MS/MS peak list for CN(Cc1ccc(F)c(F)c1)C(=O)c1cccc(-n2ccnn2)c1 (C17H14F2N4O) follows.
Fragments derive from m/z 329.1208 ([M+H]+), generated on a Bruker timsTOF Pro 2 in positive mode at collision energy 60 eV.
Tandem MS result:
large (over 30%): m/z 127.0358 [C7H5F2+],145.0638
medium (5 to 30%): m/z 76.0306,77.0384 [C6H5+],89.0388 [C7H5+],90.0466,91.0419,101.0203,107.0132,107.0294 [C7H4F+],116.0495 [C8H6N+],177.0509
small (up to 5%): m/z 135.0444,163.0391
Ion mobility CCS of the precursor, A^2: 178.3
